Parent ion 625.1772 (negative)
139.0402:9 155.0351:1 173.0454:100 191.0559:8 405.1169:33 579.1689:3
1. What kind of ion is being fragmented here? [M+HCOO]-
2. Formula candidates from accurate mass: C27H32O14 (-0.4 ppm), C23H28F4N4O9 (-0.4 ppm), C31H33ClN2O5S (-1.5 ppm), C22H35F3O12S (-2.0 ppm), C35H24F4N2O2 (+2.8 ppm); 382 CHNOPSFCl formulas within 5 ppm
3. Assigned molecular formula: C27H32O14
4. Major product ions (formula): 405.1169 C20H21O9-, 191.0559 C7H11O6-, 173.0454 C7H9O5-, 139.0402 C7H7O3-
5. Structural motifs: ester; phenol; alcohol; glycoside; benzene ring
6. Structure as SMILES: O=C(OCC1OC(Oc2ccc(O)cc2COC(=O)C2(O)C(O)CCC(O)C2O)C(O)C(O)C1O)c1ccccc1
7. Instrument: Orbitrap ID-X
8. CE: NCE 15%
